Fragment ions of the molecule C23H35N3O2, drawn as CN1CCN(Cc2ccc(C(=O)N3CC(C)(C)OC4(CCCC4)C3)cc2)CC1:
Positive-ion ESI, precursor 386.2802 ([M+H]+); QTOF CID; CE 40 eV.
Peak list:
strong (>30%): 91.055 [C7H7+] 99.092 [C5H11N2+] 105.070 [C8H9+] 118.042 126.092 [C7H12NO+] 133.102 [C10H13+] 167.131 [C10H17NO+] 168.138 [C10H18NO+] 174.128 [C12H16N+] 217.134 [C13H17N2O+] 258.185 [C17H24NO+] 286.180 [C18H24NO2+] 368.270 [C23H34N3O+]
medium (5-30%): 119.049 [C8H7O+] 139.136 [C9H17N+] 189.129
